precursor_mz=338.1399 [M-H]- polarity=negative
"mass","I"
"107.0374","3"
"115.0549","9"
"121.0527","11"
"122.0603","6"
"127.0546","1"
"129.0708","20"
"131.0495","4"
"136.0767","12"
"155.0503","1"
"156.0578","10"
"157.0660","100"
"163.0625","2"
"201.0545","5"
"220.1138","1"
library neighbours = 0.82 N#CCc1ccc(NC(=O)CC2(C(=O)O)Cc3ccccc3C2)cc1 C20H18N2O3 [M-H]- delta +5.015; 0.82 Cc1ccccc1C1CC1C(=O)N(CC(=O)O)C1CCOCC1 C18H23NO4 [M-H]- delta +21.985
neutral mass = 339.1471
formula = C20H21NO4
precursor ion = C20H20NO4-
smiles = COc1ccccc1N(C)C(=O)CC1(C(=O)O)Cc2ccccc2C1
instrument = Bruker timsTOF Pro 2
collision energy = 40 eV
ccs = 183.3
